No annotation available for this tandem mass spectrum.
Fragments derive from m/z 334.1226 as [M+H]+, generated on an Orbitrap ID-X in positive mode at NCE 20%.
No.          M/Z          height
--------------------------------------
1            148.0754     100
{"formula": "C16H19N3O3S", "smiles": "CCOC(=O)c1sc(NC(=O)c2ccc(N(C)C)cc2)nc1C"}
